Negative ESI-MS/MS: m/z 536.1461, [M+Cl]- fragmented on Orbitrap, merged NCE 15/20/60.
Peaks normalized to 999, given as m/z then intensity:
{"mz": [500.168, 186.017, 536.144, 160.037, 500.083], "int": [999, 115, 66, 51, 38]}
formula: C28H22F3N5O
groups: amide, benzene ring, pyrazole, trifluoromethyl
smiles: Cc1ccc(C(=O)Nc2cccc(C(F)(F)F)c2)cc1-c1ccc2c(-c3cnn(C4CC4)c3)n[nH]c2c1
name: FGFR1/DDR2 inhibitor 1
